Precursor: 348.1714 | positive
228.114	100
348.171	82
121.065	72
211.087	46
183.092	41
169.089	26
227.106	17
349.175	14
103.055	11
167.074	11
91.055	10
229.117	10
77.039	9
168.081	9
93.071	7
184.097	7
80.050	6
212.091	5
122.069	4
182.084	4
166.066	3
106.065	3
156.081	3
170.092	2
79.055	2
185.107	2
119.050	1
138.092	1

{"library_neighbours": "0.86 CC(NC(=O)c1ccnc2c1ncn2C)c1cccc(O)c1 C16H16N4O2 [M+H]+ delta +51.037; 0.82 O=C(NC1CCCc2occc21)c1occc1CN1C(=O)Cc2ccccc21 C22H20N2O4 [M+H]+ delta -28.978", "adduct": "[M+H]+", "candidate_formulas": "C9H24F2N7O3P (-1.5 ppm), C21H21N3O2 (+2.2 ppm), C19H26NO3P (-2.6 ppm), C18H25ClF3N (+3.9 ppm), C10H23F2N5O6 (+7.2 ppm); 52 CHNOPSFCl formulas within 10 ppm", "formula": "C21H21N3O2", "smiles": "O=C(NC1CCCc2occc21)NC(c1ccccc1)c1ccncc1", "instrument": "Bruker timsTOF Pro 2", "collision_energy": "20/40/60 eV combined", "ccs": "190.7"}
